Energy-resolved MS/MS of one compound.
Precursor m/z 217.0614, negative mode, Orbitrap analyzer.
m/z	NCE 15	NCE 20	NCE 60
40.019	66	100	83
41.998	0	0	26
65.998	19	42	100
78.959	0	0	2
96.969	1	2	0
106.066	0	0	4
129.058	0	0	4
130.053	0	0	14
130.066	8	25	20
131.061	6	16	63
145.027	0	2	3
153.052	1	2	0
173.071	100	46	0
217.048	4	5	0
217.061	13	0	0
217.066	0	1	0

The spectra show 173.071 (C10H9N2O-) as the strongest signal at low energy, with 65.998 (C3NO-) taking its place at high energy.
ADDUCT: [M-H]-
FRAGMENTS: 173.071 C10H9N2O-, 131.061 C8H7N2-, 130.053 C8H6N2-, 65.998 C3NO-, 41.998 CNO-
FORMULA: C11H10N2O3
SMILES: Cc1ccc(-n2[nH]c(C(=O)O)cc2=O)cc1
